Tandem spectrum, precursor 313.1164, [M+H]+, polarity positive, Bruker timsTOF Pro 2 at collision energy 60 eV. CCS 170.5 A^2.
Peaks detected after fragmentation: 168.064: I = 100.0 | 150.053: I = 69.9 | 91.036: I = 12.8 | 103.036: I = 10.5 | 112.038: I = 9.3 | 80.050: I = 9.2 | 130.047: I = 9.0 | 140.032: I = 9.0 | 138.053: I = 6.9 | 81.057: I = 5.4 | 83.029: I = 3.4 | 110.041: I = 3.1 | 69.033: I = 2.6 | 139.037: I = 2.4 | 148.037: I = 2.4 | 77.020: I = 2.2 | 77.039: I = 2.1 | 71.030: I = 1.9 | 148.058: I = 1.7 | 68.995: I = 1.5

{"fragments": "168.064 C6H9F3NO+, 150.053 C6H7F3N+, 91.036 C4H5F2+", "formula": "C15H15F3N2O2", "rdbe": "8", "smiles": "OC1(C(F)(F)F)CCN(Cc2cc(-c3ccccc3)on2)C1"}
